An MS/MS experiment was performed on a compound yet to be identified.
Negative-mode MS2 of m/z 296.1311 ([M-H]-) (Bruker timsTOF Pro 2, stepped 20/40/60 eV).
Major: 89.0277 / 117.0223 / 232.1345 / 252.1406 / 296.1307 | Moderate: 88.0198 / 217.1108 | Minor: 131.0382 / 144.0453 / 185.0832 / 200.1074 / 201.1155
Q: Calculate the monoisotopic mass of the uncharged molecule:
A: 297.1376
Q: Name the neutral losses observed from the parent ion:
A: CO2 (carbon dioxide) to 252.1406
Q: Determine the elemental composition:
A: C15H20FNO4
Q: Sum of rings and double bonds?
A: 6
Q: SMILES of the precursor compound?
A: COC(CNC(=O)c1ccc(C(=O)O)cc1F)C(C)(C)C
Q: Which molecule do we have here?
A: 3-fluoro-4-[(2-methoxy-3,3-dimethylbutyl)carbamoyl]benzoic acid
